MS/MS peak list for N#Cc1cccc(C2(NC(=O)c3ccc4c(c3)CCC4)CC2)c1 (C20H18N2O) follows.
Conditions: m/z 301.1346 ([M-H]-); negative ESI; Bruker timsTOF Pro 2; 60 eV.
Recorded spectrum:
(102.035 1.000) [C7H4N-]; (127.030 0.185) [C8H3N2-]; (140.050 0.348) [C10H6N-]; (153.047 0.201) [C10H5N2-]; (165.044 0.155) [C11H5N2-]; (169.042 0.068) [C10H5N2O-]; (181.041 0.444); (196.077 0.048); (270.081 0.057); (280.103 0.145); (281.108 0.338); (283.123 0.058) [C20H15N2-]
